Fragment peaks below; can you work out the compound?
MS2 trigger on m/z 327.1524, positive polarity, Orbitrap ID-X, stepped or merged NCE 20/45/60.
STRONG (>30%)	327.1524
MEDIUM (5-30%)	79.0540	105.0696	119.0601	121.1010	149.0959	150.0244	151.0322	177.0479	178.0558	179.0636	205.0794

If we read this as [M+H]+, the neutral should be 327.1524 - 1.0073 = 326.1451 Da.
Accurate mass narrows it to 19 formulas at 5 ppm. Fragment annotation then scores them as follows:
C11H18N8O4 +0.1 ppm, 87%
C19H22N2OS -0.5 ppm, 100%
C16H23FN2O2S -4.0 ppm, 100%
C12H19FN8S +4.2 ppm, 92%
Result: C19H22N2OS (-0.5 ppm, RDBE 10). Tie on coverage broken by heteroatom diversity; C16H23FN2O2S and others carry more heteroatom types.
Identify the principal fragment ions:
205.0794 C11H13N2S+, loss of C8H10O
179.0636 C9H11N2S+, loss of C10H12O
178.0558 C9H10N2S+, loss of C10H13O
177.0479 C9H9N2S+, loss of C10H14O
149.0959 C10H13O+, loss of C9H10N2S
121.1010 C9H13+, loss of C10H10N2OS
105.0696 C8H9+, loss of C11H14N2OS
Conclusion: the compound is n1c(SCCOc2ccc(C)c(C)c2)n(CC)c2ccccc12, formula C19H22N2OS.
